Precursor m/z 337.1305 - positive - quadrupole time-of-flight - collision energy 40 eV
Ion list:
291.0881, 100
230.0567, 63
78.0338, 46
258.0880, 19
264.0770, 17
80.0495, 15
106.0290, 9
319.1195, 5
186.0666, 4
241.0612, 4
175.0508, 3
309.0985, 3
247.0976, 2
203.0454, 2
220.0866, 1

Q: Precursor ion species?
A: [M+H]+
Q: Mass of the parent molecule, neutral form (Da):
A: 336.1222
Q: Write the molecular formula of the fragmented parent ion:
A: C18H17N4O3+
Q: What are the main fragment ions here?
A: 291.0881 C16H11N4O2+; 258.0880 C13H12N3O3+; 230.0567 C11H8N3O3+; 80.0495 C5H6N+; 78.0338 C5H4N+
Q: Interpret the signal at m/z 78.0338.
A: C5H4N+
Q: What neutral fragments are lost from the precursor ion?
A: C2H6O (ethanol) to 291.0881
Q: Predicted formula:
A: C18H16N4O3
Q: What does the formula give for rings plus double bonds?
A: 13
Q: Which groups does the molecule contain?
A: ester, amide, benzene ring, pyridine, imidazole
Q: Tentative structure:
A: CCOC(=O)c1ccc(-n2ccnc2)c(NC(=O)c2ccccn2)c1
